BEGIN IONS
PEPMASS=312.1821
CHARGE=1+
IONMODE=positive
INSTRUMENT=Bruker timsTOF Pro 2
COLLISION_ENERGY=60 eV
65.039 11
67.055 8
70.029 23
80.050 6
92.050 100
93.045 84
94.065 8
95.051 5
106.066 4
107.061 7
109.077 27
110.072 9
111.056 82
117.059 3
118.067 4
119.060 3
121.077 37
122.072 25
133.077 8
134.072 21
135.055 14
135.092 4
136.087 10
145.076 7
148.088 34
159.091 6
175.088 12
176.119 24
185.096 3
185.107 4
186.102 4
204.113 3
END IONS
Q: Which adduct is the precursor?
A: [M+H]+
Q: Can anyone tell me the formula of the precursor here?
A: C17H22N5O+
Q: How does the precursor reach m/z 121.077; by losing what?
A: C10H13N3O
Q: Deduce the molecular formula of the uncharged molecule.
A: C17H21N5O
Q: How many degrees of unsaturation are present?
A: 10
Q: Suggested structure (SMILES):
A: Cc1cccc(NC(=O)C2CCCN(c3ccnc(C)n3)C2)n1
